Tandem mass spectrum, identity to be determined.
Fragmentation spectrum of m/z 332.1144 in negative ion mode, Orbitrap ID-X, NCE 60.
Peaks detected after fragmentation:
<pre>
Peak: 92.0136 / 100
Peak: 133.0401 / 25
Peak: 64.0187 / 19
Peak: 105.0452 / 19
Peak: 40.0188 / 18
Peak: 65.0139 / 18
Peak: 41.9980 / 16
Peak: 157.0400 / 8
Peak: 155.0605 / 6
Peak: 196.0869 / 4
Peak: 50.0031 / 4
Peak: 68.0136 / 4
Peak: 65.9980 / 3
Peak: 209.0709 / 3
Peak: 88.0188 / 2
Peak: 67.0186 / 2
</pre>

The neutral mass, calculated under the [M-H]- assumption, is 332.1144 + 1.0073 = 333.1217 Da.
Mass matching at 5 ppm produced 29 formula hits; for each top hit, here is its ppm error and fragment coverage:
C18H15N5O2 -2.7 ppm, 100%
C9H17FN9O2P -3.0 ppm, 100%
C10H17ClFN9O -3.6 ppm, 98%
Candidate C18H15N5O2 preferred (-2.7 ppm, RDBE 14); candidates such as C9H17FN9O2P achieve the same coverage only with more heteroatom kinds.
Assign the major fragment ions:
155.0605 C10H7N2-, loss of C8H7N3O2
133.0401 C7H5N2O-, loss of C11H9N3O
105.0452 C6H5N2-, loss of C12H9N3O2
65.0139 C3HN2-, loss of C15H13N3O2
64.0187 C4H2N-, loss of C14H12N4O2
50.0031 C3N-, loss of C15H14N4O2
41.9980 CNO-, loss of C17H14N4O; cyanate
Fragment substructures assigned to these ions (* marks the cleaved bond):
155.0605 *c1cccc(-n2ccc(C)n2)c1
133.0401 *c1cc(-c2ccoc2)n[nH]1
The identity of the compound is [nH]1nc(-c2ccoc2)cc1C(=O)Nc1cccc(-n2ccc(C)n2)c1, formula C18H15N5O2.
